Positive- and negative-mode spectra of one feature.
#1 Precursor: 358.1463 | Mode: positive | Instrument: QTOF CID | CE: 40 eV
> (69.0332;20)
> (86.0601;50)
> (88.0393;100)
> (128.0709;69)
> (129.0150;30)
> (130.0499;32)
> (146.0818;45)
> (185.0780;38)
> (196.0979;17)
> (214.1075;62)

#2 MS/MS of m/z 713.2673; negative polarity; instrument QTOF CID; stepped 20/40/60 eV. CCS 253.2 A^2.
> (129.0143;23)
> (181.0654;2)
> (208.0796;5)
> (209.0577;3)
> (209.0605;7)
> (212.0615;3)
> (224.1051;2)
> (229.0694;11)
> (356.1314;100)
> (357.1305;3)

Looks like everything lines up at 357.1390 from 358.1463 as [M+H]+, 357.1373 from 713.2673 as [2M-H]- neutral.
Which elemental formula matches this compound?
C17H21F2NO5
Q: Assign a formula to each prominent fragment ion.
from the [M+H]+ precursor, 214.1075 C10H16NO4+; 146.0818 C6H12NO3+; 128.0709 C6H10NO2+; 88.0393 C3H6NO2+; 86.0601 C4H8NO+
Propose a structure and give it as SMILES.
CC(C)C(Oc1ccc(F)cc1F)C(=O)N1CCOC(CC(=O)O)C1
